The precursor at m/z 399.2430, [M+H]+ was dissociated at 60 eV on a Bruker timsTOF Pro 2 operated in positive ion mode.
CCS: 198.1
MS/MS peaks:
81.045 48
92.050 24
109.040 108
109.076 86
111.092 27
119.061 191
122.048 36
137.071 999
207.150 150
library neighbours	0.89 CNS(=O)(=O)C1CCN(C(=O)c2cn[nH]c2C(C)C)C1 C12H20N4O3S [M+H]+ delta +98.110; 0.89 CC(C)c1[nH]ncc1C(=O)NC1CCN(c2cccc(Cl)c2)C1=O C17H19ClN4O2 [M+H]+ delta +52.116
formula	C19H34N4O3S
fragments	207.150 C12H19N2O+, 137.071 C7H9N2O+, 119.061 C7H7N2+, 109.076 C6H9N2+
rdbe	5
smiles	C(Cn1ncc(C(=O)NCC2CCN(S(C)(=O)=O)CC2)c1C(C)C)C(C)C
